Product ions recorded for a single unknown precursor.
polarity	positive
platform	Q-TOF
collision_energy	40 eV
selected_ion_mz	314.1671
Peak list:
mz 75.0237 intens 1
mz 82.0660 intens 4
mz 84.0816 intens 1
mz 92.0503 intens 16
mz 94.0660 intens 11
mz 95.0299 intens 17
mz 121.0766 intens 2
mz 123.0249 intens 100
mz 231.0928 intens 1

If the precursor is [M+H]+, then M = 314.1671 - 1.0073 = 313.1598 Da.
Accurate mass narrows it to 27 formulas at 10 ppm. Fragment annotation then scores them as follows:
C15H21F2N3O2 -1.1 ppm, 99%
C18H20FN3O +2.5 ppm, 100%
C16H25FNO2P -2.8 ppm, 99%
C12H22F3N3O3 -4.8 ppm, 99%
Consensus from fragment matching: C18H20FN3O (+2.5 ppm error, RDBE 10).
Taking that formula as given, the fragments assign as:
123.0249 C7H4FO+, loss of C11H17N3
95.0299 C6H4F+, loss of C12H17N3O
82.0660 C5H8N+, loss of C13H13FN2O
Answer: C18H20FN3O, O=C(c1ccc(F)cc1)N(Cc1cccnc1)CC1CCNC1
